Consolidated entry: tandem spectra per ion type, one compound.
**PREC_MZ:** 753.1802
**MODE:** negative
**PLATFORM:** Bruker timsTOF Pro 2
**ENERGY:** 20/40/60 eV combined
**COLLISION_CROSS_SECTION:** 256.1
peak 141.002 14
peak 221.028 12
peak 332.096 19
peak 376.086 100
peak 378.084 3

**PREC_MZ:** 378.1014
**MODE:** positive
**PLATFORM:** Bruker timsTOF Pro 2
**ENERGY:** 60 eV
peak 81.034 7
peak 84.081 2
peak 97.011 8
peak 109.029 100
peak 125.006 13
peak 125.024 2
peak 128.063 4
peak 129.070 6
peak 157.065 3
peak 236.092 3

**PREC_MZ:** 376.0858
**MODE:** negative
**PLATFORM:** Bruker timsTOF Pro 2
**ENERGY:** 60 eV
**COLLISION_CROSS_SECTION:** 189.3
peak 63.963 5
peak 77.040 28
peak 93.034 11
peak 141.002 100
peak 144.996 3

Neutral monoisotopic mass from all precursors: 377.0937 from 753.1802 as [2M-H]-, 377.0941 from 378.1014 as [M+H]+, 377.0931 from 376.0858 as [M-H]-.
Candidate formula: C18H19NO6S
What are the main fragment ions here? from the [M+H]+ precursor, 236.092 C12H14NO4+; 125.006 C6H5OS+; 109.029 C6H5O2+; 97.011 C5H5S+; 81.034 C5H5O+
Proposed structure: c1ccc(S(=O)(=O)Cc2ccoc2C(=O)N2CCCC(C(=O)O)C2)cc1
